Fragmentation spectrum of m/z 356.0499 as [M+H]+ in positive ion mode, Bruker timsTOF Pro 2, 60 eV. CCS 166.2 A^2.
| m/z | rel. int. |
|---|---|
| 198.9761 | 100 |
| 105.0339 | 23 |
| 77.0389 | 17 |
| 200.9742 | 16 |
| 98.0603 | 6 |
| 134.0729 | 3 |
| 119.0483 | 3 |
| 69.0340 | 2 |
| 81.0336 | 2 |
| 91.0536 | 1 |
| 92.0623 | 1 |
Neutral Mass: 355.0419
Precursor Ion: C15H19BrNO4+
Formula: C15H18BrNO4
Rdbe: 7
Groups: carboxylic acid, amide, methoxy, benzene ring, aryl bromide
Smiles: COc1ccc(CCC(=O)NCC2(C(=O)O)CC2)cc1Br
